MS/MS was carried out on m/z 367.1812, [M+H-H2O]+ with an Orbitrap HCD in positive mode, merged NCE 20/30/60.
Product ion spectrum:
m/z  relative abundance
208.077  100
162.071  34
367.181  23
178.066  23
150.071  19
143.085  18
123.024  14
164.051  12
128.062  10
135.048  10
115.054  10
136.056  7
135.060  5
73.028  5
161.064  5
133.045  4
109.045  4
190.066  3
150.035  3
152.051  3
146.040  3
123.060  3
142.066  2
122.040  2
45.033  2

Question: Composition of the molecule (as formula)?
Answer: C22H25FN2O3
Question: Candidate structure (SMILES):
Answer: O=C(NCC1(C(O)c2ccccc2)CC1)c1cc(F)ccc1N1CCOCC1
